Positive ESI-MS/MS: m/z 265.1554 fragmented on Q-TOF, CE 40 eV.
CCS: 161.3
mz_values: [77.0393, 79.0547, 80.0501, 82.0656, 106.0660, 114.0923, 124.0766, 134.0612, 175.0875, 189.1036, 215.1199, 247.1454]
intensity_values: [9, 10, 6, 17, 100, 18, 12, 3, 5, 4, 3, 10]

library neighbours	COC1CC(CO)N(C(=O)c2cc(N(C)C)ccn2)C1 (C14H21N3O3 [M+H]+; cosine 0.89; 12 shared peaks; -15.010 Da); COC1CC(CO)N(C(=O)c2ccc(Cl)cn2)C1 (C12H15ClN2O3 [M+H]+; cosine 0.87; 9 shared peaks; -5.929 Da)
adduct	[M+H]+
formula	C14H20N2O3
fragments	247.1454 C14H19N2O2+, 124.0766 C7H10NO+, 114.0923 C6H12NO+, 106.0660 C7H8N+, 82.0656 C5H8N+, 80.0501 C5H6N+, 79.0547 C6H7+, 77.0393 C6H5+
smiles	O(C)C1CC(CO)N(C(=O)c2cc(CC)ccn2)C1
